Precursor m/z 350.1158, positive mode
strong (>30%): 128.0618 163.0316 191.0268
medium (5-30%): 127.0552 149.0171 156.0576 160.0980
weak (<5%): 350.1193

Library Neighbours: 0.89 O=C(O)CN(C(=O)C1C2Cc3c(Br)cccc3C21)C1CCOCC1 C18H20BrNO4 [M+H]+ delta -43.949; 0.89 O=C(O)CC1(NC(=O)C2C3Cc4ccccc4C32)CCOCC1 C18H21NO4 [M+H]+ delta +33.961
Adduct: [M+H]+
Formula: C18H20ClNO4
Rdbe: 9
Smiles: C1c2c(Cl)cccc2C2C1C2C(=O)N(CC(=O)O)C1CCOCC1
Name: 2-(1-{5-chloro-1H,1aH,6H,6aH-cyclopropa[a]inden-1-yl}-N-(oxan-4-yl)formamido)acetic acid
Instrument: Bruker timsTOF Pro 2
Collision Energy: stepped 20/40/60 eV
Ccs: 181.7
